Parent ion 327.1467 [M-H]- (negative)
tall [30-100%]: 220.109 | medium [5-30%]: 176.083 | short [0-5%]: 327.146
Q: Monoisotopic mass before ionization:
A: 328.1535
Q: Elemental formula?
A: C17H20N4O3
Q: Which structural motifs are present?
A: amide, pyridine, pyrazole
Q: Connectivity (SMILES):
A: CC1Cc2c(C(=O)N3CCOc4cccnc4C3)n[nH]c2C(C)O1
Q: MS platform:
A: Bruker timsTOF Pro 2
Q: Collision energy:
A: 20 eV
Q: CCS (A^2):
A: 260.1
